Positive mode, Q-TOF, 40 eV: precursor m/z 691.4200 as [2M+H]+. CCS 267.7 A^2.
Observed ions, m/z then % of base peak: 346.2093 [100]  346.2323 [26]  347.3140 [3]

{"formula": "C19H27N3O3"}
